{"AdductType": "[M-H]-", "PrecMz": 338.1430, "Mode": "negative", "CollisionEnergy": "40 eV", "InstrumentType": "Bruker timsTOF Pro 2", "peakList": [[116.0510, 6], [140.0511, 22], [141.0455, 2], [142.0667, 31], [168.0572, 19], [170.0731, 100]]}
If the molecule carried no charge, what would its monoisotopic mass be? 339.1495
m/z 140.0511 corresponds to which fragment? C10H6N-
Lost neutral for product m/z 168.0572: C8H11FN2O
Based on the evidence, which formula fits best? C18H18FN5O
double_bond_equivalents: 12
Which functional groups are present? urea, benzene ring, pyridine, pyrazole, aryl fluoride
Candidate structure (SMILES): c1cc(NC(=O)NC(C)c2ccncc2)n(Cc2ccccc2F)n1
